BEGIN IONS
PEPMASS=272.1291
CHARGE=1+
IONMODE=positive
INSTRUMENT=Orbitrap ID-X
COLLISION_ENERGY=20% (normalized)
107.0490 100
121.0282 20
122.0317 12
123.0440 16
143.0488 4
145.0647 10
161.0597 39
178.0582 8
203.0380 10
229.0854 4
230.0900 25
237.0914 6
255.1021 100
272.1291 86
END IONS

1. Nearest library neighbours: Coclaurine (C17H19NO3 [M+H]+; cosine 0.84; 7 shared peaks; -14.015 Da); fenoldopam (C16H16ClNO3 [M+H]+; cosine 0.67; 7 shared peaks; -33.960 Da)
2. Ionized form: [M+H]+
3. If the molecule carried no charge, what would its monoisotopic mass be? 271.1208
4. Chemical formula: C16H17NO3
5. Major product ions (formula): 255.1021 C16H15O3+; 237.0914 C16H13O2+; 161.0597 C10H9O2+; 145.0647 C10H9O+; 143.0488 C10H7O+; 123.0440 C7H7O2+; 121.0282 C7H5O2+; 107.0490 C7H7O+
6. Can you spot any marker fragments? 107.0490 = hydroxybenzyl
7. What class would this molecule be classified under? Isoquinolines and derivatives / Benzylisoquinolines
8. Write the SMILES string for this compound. Oc1ccc(CC2NCCc3cc(O)c(O)cc32)cc1
9. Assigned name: Norcoclaurine
10. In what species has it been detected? Gnetum parvifolium, Nelumbo nucifera, among others
